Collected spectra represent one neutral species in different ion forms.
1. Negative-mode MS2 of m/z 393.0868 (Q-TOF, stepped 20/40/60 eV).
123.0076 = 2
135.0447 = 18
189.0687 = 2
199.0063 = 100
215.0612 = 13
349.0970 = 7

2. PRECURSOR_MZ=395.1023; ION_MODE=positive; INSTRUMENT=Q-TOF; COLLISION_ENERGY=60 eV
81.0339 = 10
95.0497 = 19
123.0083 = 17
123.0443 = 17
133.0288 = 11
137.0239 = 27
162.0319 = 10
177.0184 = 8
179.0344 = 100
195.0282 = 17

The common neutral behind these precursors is 394.0941 from 393.0868 as [M-H]-, 394.0950 from 395.1023 as [M+H]+.
formula: C16H18N4O6S
fragments: from the [M+H]+ precursor, 179.0344 C9H7O4+, 137.0239 C7H5O3+, 133.0288 C8H5O2+, 123.0443 C7H7O2+, 123.0083 C6H3O3+
smiles: Cn1cnnc1C1CCCN1S(=O)(=O)c1cc2c(c(C(=O)O)c1)OCCO2
